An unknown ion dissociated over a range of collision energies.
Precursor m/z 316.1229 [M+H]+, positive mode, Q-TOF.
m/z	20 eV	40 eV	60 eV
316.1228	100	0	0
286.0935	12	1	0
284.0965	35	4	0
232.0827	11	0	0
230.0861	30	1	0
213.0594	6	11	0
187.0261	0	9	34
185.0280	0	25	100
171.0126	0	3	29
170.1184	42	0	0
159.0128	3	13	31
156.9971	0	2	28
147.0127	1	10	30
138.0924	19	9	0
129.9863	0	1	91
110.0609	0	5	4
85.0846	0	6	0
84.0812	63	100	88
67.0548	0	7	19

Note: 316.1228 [C14H20ClFN3O2+] is the top peak at low CE, replaced by 185.0280 [C8H7ClFN2+] once the energy is high.
Fragments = 284.0965 C13H16ClFN3O+, 230.0861 C10H14ClFN3+, 213.0594 C10H11ClFN2+, 185.0280 C8H7ClFN2+, 171.0126 C7H5ClFN2+, 170.1184 C9H16NO2+, 159.0128 C6H5ClFN2+, 156.9971 C6H3ClFN2+
Formula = C14H19ClFN3O2
Smiles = COCCC(=O)N1CCC(Nc2ncc(Cl)cc2F)CC1
